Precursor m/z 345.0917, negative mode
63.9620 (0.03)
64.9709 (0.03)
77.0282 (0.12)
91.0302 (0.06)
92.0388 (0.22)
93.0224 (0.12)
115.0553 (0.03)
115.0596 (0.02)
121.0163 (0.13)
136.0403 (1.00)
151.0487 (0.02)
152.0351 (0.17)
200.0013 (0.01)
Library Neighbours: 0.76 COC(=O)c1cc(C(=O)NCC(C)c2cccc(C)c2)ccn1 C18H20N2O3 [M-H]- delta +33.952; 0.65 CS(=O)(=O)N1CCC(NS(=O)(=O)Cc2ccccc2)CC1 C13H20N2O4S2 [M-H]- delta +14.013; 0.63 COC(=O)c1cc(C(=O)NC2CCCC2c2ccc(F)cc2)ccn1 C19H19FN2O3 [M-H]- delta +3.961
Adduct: [M-H]-
Candidate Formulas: C17H18N2O4S (+0.7 ppm), C10H15F5N6S (-2.7 ppm), C14H16F2N2O6 (+3.9 ppm), C9H17ClF2N6O4 (+6.3 ppm); 92 CHNOPSFCl formulas within 10 ppm
Formula: C17H18N2O4S
Smiles: c1nc(C(=O)OC)ccc1S(=O)(=O)NCC1(c2ccccc2)CC1
Instrument: Bruker timsTOF Pro 2
Collision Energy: 60 eV
Ccs: 186.4
